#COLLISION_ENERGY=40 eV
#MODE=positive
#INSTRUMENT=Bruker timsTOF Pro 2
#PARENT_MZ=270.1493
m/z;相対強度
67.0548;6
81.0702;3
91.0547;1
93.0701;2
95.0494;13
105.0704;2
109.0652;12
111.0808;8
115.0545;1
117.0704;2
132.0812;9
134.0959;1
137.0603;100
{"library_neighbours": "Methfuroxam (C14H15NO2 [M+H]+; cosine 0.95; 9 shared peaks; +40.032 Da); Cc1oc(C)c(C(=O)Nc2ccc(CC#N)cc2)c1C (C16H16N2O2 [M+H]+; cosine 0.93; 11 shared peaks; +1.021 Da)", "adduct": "[M+H]+", "formula": "C17H19NO2", "groups": "amide, benzene ring, furan", "smiles": "Cc1oc(C)c(C(=O)Nc2ccc3c(c2)CCC3)c1C", "name": "N-(2,3-dihydro-1H-inden-5-yl)-2,4,5-trimethylfuran-3-carboxamide"}
